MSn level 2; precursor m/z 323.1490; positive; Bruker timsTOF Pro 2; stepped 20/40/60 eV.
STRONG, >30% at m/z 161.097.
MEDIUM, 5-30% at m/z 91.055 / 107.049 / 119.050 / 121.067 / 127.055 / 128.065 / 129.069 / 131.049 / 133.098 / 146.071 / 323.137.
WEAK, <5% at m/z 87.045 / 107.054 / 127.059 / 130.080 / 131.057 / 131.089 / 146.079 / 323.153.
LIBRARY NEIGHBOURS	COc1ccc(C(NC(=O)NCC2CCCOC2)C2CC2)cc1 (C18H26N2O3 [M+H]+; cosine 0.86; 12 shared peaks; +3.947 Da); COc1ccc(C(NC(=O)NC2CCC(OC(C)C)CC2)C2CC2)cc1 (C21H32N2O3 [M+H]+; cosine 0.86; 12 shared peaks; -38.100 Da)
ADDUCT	[M+H]+
FORMULA	C18H18N4O2
SMILES	COc1ccc(C(NC(=O)c2cn3cccnc3n2)C2CC2)cc1
NAME	N-[cyclopropyl(4-methoxyphenyl)methyl]imidazo[1,2-a]pyrimidine-2-carboxamide
